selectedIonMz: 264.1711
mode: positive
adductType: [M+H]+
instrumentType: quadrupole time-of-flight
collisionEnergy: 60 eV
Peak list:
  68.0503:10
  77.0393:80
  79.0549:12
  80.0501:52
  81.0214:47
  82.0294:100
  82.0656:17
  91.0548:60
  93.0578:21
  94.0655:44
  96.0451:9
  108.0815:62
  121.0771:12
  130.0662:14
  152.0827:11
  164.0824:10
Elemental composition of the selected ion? C14H22N3O2+
What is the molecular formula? C14H21N3O2
RDBE: 6
Which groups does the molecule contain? alcohol, methoxy, aniline nitrogen, pyrrolidine, pyrimidine
Resolved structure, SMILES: COc1nc(C)nc(N2CCC(O)(C3CC3)C2)c1C
